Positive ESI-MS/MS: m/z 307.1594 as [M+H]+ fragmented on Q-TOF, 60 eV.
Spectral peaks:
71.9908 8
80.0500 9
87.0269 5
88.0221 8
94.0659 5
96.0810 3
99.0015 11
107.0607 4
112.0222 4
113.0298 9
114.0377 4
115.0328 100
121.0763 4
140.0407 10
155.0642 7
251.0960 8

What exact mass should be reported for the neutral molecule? 306.1514. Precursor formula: C15H23N4OS+. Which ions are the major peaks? 251.0960 C11H15N4OS+; 96.0810 C6H10N+; 94.0659 C6H8N+; 80.0500 C5H6N+. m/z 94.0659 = C6H8N+. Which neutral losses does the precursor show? C4H8 (butene) to 251.0960. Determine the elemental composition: C15H22N4OS. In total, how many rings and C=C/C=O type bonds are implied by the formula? 7. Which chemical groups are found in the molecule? aniline nitrogen, pyrrolidine, imidazole. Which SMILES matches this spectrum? CC(C)(C)c1cn2nc(N3CCC4(CCOC4)C3)sc2n1.
